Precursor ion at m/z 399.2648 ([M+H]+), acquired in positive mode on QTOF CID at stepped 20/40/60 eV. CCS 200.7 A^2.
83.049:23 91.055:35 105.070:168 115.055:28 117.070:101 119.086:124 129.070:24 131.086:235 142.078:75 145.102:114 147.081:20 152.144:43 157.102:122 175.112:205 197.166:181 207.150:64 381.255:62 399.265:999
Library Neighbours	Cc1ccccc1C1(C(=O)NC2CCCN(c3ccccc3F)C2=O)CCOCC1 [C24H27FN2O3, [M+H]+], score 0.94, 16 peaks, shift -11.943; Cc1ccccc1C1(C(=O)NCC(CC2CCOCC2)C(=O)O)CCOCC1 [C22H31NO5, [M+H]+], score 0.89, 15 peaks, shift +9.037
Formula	C24H34N2O3
Rdbe	9
Smiles	Cc1ccccc1C1(C(=O)NC2CCCN(C3CCCCC3)C2=O)CCOCC1
Name	N-(1-cyclohexyl-2-oxopiperidin-3-yl)-4-(2-methylphenyl)oxane-4-carboxamide
